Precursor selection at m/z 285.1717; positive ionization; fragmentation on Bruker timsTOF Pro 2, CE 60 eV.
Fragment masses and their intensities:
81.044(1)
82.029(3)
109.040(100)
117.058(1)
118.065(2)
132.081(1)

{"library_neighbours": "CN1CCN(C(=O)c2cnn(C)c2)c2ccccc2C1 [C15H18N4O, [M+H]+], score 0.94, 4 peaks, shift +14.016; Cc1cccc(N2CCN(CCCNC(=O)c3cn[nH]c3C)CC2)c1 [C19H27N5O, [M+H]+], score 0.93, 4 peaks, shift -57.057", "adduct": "[M+H]+", "neutral_mass": "284.1637", "formula": "C16H20N4O", "fragments": "109.040 C5H5N2O+; 82.029 C4H4NO+", "smiles": "Cn1cc(C(=O)NCCCN2CCc3ccccc32)cn1"}
